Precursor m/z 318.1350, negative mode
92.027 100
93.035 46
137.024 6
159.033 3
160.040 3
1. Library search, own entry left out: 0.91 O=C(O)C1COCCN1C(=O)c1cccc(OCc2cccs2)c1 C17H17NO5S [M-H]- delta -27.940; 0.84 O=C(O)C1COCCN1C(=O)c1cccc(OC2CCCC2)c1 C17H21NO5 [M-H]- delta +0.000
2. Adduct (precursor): [M-H]-
3. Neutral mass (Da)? 319.1420
4. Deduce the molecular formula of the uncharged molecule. C17H21NO5
5. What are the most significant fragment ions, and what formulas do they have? 93.035 C6H5O-, 92.027 C6H4O-
6. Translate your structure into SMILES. CC(C)=CCOc1cccc(C(=O)N2CCOCC2C(=O)O)c1
7. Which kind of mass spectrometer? Bruker timsTOF Pro 2
8. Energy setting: 60 eV
9. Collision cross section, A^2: 176.1
